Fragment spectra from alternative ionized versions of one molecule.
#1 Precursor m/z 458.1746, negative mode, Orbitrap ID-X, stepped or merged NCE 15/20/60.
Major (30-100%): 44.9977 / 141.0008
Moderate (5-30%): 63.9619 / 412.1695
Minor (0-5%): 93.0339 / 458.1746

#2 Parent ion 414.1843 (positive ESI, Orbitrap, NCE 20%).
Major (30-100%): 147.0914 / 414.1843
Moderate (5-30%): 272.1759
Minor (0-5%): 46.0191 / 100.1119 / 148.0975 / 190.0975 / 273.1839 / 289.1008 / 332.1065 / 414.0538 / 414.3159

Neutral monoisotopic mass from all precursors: 413.1764 from 458.1746 as [M+HCOO]-; 413.1770 from 414.1843 as [M+H]+.
Empirical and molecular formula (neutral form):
C22H27N3O3S
Label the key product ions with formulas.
from the [M+H]+ precursor, 272.1759 C16H22N3O+; 190.0975 C10H12N3O+; 147.0914 C9H11N2+; 100.1119 C6H14N+
Can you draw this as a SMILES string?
c1(NC(=O)NC2CCCCC2)ccc2c(c1)CCCN2S(=O)(=O)c1ccccc1
